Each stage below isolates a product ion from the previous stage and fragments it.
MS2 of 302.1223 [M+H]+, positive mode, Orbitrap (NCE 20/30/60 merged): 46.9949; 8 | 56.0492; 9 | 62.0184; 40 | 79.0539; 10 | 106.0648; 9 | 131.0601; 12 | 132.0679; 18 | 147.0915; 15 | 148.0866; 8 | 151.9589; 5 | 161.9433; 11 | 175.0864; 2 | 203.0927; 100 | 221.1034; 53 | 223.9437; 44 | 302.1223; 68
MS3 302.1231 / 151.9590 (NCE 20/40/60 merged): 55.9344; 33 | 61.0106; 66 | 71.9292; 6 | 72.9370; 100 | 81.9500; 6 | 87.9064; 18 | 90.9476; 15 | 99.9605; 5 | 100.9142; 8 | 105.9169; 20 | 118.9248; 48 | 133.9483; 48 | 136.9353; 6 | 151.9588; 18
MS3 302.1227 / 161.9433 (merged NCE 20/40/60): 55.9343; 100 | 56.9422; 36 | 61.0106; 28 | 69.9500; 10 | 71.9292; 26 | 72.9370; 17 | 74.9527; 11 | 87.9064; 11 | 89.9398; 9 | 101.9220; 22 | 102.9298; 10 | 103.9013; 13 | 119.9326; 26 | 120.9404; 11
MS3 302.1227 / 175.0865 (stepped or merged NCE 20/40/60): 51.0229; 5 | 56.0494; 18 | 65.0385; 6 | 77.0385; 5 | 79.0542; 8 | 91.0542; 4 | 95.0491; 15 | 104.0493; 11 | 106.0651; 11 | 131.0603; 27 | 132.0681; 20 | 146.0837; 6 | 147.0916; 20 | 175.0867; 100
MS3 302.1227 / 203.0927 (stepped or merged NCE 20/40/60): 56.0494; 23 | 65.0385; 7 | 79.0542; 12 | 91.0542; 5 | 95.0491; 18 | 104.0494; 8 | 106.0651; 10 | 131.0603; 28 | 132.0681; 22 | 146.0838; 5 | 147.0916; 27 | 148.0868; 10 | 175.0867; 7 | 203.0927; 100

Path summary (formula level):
C12H15F3N5O+, minus C2H4F3N gives C10H11N4O+
Formula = C12H14F3N5O
Smiles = Cc1nn(C)c(C)c1-c1cc(C(=O)NCC(F)(F)F)[nH]n1
